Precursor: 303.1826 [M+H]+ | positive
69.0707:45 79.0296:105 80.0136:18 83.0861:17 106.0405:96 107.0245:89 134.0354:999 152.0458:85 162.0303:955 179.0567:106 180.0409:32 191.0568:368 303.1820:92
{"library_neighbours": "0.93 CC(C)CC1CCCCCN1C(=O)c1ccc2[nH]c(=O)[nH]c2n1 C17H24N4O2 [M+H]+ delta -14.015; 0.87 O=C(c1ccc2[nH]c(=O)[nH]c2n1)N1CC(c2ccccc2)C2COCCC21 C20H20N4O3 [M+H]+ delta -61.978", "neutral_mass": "302.1743", "formula": "C16H22N4O2", "smiles": "CC(C)C1CN(C(=O)c2ccc3[nH]c(=O)[nH]c3n2)C1C(C)C", "instrument": "Bruker timsTOF Pro 2", "collision_energy": "20/40/60 eV combined"}
